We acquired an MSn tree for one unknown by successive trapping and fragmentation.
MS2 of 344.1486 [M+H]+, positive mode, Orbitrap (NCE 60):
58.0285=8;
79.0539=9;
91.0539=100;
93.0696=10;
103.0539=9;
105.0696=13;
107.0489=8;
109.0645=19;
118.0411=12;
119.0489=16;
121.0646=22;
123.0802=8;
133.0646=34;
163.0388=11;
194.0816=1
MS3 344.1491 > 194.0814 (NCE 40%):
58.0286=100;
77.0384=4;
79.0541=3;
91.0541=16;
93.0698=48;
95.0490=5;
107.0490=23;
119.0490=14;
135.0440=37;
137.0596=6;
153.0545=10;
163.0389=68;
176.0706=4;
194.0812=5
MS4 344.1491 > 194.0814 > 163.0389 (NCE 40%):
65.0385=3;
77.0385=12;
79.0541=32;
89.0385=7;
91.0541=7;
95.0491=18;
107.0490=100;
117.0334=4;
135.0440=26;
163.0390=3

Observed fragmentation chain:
C19H22NO5+ -(C9H10O2)-> C10H12NO3+ -(CH5N)-> C9H7O3+
Formula: C19H21NO5
Putative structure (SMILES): COc1ccc(C(CO)N(C)C(=O)c2cc(C(=O)O)ccc2C)cc1
